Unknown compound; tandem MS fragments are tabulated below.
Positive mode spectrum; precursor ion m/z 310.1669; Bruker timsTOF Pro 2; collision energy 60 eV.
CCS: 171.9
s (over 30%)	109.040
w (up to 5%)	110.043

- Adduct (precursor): [M+H]+
- Neutral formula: C17H19N5O
- Structure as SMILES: Cn1ccc(C(=O)N2CCC(Nc3ccccc3C#N)CC2)n1
